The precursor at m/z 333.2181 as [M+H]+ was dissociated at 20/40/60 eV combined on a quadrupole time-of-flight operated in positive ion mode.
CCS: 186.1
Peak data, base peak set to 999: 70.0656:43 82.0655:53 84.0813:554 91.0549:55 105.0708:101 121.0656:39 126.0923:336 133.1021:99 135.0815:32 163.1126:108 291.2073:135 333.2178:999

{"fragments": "291.2073 C17H27N2O2+, 126.0923 C7H12NO+, 84.0813 C5H10N+", "neutral_losses": "C2H2O (ketene) to 291.2073", "formula": "C19H28N2O3", "groups": "amide, benzene ring, piperidine", "smiles": "c1(C(C)C)ccc(C)c(OCC(=O)NC2CCN(C(C)=O)CC2)c1"}
